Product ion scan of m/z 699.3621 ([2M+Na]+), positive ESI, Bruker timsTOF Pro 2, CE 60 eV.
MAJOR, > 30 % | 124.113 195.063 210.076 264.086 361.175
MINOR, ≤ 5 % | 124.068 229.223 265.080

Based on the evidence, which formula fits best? C18H22N6O
Precursor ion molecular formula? C36H44N12NaO2+
Elucidated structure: Cc1cc(C)n2ncc(-c3noc(C4CCN4C4CCCC4)n3)c2n1
